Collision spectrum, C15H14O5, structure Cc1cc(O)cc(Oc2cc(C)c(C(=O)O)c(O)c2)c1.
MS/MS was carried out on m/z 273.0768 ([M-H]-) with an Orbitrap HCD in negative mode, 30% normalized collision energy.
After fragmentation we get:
m_z = np.array([123.045, 147.045, 187.076, 229.086, 273.076])
I = np.array([72, 21, 34, 1000, 125])
ion = ["C7H7O2-", "", "C12H11O2-", "C14H13O3-", "C15H13O5-"]
